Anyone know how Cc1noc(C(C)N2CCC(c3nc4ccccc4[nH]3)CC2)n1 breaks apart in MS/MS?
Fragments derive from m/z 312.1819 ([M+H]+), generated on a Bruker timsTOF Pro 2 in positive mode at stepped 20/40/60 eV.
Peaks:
[228.151,100]
[110.097,45]
[185.108,19]
[312.183,12]
[171.093,8]
[159.093,7]
[156.069,5]
[169.077,5]
[170.084,4]
[157.076,4]
[119.061,3]
[131.061,2]
CCS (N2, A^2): 170.5
